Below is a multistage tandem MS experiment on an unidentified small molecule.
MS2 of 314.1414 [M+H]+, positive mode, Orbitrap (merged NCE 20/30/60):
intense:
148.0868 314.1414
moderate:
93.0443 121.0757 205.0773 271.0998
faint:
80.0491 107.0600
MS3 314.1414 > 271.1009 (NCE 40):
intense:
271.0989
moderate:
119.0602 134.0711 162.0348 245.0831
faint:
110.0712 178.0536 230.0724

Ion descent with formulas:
C16H17FN5O+ -(C2H5N)-> C14H12FN4O+
Question: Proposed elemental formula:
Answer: C16H16FN5O
Question: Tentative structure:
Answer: Cc1ccc(N2CC(N(C)c3nc4ccc(F)cc4o3)C2)nn1
